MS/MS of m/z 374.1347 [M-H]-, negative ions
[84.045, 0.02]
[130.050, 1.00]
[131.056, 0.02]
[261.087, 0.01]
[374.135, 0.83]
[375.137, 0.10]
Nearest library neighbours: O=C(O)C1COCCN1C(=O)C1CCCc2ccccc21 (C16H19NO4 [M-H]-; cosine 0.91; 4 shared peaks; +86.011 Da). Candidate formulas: C18H21N3O6 (-2.8 ppm), C14H22F5N3OS (+4.3 ppm), C14H20F3N7S (-8.9 ppm), C13H20F2N7O2P (+9.5 ppm), C17H30NO2PS2 (-9.5 ppm); 97 CHNOPSFCl formulas within 10 ppm. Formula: C18H21N3O6. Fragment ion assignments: 130.050 C5H8NO3-. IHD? 10. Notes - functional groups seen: carboxylic acid; amide; methoxy; benzene ring; morpholine. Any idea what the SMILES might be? COc1ccc(-c2noc(CCCC(=O)N3CCOC(C(=O)O)C3)n2)cc1. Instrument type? Bruker timsTOF Pro 2. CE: stepped 20/40/60 eV. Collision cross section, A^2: 200.2.
